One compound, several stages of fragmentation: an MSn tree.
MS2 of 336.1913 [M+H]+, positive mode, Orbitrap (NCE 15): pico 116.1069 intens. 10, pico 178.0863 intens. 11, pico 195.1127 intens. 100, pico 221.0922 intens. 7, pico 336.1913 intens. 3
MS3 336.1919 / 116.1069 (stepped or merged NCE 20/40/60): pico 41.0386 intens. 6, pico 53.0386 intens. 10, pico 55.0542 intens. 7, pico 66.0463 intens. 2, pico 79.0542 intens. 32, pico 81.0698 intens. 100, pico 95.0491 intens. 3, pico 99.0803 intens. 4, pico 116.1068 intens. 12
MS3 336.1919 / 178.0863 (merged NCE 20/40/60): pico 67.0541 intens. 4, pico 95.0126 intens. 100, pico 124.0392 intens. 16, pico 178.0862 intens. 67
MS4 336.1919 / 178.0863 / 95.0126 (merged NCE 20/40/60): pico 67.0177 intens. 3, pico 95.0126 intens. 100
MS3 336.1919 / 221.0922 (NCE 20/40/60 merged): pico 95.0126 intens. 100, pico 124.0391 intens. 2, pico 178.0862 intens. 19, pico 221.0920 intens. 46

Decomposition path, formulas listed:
C17H26N3O4+, minus C11H12N2O3 gives C6H14NO+
C17H26N3O4+, minus C7H14N2O2 gives C10H12NO2+, minus C5H9N gives C5H3O2+
C17H26N3O4+, minus C6H13NO gives C11H13N2O3+
Molecular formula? C17H25N3O4. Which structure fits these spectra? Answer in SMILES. O=C(NC1CCC(O)CC1)NC1CCN(C(=O)c2ccco2)CC1.
